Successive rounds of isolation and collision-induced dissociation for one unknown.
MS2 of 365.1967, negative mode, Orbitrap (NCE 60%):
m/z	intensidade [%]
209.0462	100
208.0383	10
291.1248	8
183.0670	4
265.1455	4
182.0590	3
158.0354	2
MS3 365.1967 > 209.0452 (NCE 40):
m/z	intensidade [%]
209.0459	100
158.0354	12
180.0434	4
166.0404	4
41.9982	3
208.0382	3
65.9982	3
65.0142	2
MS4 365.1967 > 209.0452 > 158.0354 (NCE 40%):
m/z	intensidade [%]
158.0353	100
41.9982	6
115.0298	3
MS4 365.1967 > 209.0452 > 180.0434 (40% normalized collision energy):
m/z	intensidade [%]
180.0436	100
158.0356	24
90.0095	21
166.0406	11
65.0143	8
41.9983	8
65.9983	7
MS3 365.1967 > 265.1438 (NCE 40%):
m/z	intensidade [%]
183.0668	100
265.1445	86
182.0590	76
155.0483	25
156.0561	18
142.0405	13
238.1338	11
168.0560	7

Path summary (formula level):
C21H25N4O2- -(C10H20O)-> C11H5N4O- -(C3HN)-> C8H4N3O-
C21H25N4O2- -(C10H20O)-> C11H5N4O- -(CHO)-> C10H4N4-
C21H25N4O2- -(C5H8O2)-> C16H17N4-
1. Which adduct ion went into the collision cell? [M-H]-
2. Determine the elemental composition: C21H26N4O2
3. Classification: Diazanaphthalenes / Benzodiazines
4. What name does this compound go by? butan-2-yl 2-amino-1-cyclohexylpyrrolo[3,2-b]quinoxaline-3-carboxylate
5. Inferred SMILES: CCC(C)OC(=O)c1c(N)n(C2CCCCC2)c2nc3ccccc3nc12
